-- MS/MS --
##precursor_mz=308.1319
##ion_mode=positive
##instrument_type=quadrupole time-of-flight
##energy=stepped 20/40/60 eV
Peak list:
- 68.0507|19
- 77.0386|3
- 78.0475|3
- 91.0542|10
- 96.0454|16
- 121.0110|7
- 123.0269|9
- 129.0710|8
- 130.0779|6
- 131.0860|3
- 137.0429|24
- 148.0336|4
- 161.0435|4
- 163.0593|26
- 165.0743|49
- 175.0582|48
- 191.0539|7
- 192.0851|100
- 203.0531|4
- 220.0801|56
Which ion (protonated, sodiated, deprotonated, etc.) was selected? [M+H]+. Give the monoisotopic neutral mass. 307.1242. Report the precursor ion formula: C16H22NO3S+. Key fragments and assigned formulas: 220.0801 C12H14NOS+; 192.0851 C11H14NS+; 165.0743 C10H13S+. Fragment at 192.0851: C11H14NS+. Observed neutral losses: C4H8O2 (C4H8O2) to 220.0801. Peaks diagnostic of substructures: 91.0542 = benzyl/tropylium. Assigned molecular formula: C16H21NO3S. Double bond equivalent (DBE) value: 7. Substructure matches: ester; lactam; thioether; benzene ring. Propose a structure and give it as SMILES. CCCC(=O)OCc1cccc(SC2CCN(C)C2=O)c1.
